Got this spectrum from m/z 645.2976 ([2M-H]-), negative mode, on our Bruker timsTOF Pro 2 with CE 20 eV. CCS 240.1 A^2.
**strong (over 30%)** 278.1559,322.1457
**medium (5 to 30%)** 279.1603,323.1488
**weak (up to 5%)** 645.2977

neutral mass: 323.1521
formula: C20H21NO3
fragments: 322.1457 C20H20NO3-, 278.1559 C19H20NO-
smiles: CC(C(=O)O)c1cccc(NC(=O)Cc2ccc3c(c2)CCC3)c1
